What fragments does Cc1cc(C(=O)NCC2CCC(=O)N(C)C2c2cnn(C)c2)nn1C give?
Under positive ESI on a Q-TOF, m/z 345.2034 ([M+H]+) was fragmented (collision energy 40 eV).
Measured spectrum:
[121.0766:149]; [123.0562:404]; [133.0768:999]; [147.0927:137]; [149.1078:129];
[175.0873:189]; [194.1294:211]; [206.1298:158]
